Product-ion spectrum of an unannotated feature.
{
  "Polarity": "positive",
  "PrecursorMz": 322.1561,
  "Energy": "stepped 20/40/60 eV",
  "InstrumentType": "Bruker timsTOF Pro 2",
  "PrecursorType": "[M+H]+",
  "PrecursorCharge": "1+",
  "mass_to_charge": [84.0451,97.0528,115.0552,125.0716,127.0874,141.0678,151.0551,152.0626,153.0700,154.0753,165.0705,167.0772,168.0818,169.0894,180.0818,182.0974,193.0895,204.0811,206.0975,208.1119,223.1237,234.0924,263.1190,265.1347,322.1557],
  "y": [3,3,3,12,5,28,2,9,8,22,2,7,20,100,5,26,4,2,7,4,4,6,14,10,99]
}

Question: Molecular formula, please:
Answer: C19H19N3O2
Question: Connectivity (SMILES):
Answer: Cn1c(CNc2ccc(-c3ccccc3)cc2)cc(=O)n(C)c1=O
